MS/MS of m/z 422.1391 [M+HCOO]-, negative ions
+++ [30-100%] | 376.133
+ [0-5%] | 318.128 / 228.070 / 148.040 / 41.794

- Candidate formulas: C18H23N3O4S (-0.1 ppm), C10H27N5O6S2 (+1.6 ppm), C11H23N9O2S2 (-1.9 ppm), C14H27F3NO3PS (+2.0 ppm), C13H23F4N3O3S (+3.4 ppm); 53 CHNOPSFCl formulas within 5 ppm
- Based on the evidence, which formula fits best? C18H23N3O4S
- Fragment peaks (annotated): 376.133 C18H22N3O4S-, 318.128 C16H20N3O2S-, 228.070 C10H14NO3S-
- Any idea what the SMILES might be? CCC(C)NS(=O)(=O)c1ccc(OCC(=O)NCc2ccncc2)cc1
- Instrument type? Orbitrap ID-X
- Which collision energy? 15% (normalized)
